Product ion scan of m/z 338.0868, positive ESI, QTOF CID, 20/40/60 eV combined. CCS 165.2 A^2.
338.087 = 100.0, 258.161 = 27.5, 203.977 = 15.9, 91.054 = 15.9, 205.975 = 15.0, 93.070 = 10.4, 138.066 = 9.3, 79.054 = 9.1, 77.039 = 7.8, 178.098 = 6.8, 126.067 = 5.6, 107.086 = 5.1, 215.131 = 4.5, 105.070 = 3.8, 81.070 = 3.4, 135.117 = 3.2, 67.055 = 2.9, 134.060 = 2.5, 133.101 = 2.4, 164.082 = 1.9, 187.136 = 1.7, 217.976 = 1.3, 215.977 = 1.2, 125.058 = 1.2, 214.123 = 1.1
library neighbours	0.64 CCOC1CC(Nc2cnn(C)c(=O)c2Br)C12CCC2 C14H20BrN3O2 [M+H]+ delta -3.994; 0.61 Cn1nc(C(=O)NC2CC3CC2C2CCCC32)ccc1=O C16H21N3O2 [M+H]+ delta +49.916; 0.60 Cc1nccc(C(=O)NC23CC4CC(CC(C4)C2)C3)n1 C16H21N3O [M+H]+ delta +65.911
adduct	[M+H]+
formula	C15H20BrN3O
smiles	C1C2CC3CC1CN(c1cnn(C)c(=O)c1Br)C(C2)C3
